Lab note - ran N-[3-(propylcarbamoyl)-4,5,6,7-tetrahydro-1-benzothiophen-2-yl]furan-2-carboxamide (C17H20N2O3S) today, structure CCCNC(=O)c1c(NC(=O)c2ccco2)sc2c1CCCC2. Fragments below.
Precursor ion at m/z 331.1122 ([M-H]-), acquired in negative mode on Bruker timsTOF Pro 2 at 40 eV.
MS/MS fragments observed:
<peaks>
#1 mz:176.042 int:100 "C9H8N2S-"
#2 mz:178.034 int:88 "C9H8NOS-"
#3 mz:150.002 int:68
#4 mz:263.088 int:62 "C13H15N2O2S-"
#5 mz:152.071 int:39
#6 mz:235.056 int:33 "C11H11N2O2S-"
#7 mz:67.019 int:32 "C4H3O-"
#8 mz:246.060 int:20 "C13H12NO2S-"
#9 mz:151.047 int:18 "C8H9NS-"
#10 mz:331.115 int:11 "C17H19N2O3S-"
#11 mz:219.099 int:7 "C12H15N2S-"
#12 mz:219.094 int:7
</peaks>
CCS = 180.5
